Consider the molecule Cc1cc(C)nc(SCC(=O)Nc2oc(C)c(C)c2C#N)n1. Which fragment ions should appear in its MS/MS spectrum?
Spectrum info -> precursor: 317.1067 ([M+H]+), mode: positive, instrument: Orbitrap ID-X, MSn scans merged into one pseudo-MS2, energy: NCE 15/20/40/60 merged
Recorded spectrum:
# Ion m/z | int %
94.0650 | 37
153.0480 | 46
178.0434 | 9
181.0430 | 32
256.0536 | 14
272.0849 | 36
300.0800 | 100
317.1067 | 10
